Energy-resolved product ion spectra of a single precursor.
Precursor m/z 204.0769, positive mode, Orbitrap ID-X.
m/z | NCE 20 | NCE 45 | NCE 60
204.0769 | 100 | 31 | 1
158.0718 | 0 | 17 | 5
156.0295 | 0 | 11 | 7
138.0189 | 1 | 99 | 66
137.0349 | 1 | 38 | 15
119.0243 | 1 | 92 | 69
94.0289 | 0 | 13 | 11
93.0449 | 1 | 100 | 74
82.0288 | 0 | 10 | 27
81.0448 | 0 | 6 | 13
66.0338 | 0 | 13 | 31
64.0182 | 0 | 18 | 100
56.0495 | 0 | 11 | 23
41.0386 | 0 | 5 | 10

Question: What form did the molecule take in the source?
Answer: [M+H]+
Question: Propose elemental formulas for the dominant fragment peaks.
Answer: 158.0718 C9H8N3+; 41.0386 C3H5+
Question: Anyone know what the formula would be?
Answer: C10H9N3O2
Question: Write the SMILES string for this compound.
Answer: c12ccc(C(=O)O)cn1c(C1CC1)nn2
